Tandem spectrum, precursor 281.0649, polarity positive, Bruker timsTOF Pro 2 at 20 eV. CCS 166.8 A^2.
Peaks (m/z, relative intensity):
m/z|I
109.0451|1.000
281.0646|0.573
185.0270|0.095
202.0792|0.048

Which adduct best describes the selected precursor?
[M+H]+
Formulas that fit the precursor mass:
C10H4N10O (+2.4 ppm), C14H13FO3S (+2.4 ppm), C9H14ClFN4OS (+5.5 ppm); 42 CHNOPSFCl formulas within 10 ppm
Give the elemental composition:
C14H13FO3S
Is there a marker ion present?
109.0451 = fluorobenzyl
In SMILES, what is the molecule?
CS(=O)(=O)c1ccc(OCc2cccc(F)c2)cc1
